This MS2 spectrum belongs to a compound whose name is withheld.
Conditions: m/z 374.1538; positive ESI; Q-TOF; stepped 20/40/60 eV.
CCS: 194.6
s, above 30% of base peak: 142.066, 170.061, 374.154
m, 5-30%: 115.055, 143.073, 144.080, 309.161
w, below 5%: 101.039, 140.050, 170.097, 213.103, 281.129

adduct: [M+H]+
formula: C19H23N3O3S
groups: amide, benzene ring, pyridine, morpholine
smiles: Cc1cc(C(=O)N2CCOC3(CCS(=N)(=O)CC3)C2)c2ccccc2n1
name: 9-imino-4-(2-methylquinoline-4-carbonyl)-1-oxa-9lambda6-thia-4-azaspiro[5.5]undecan-9-one
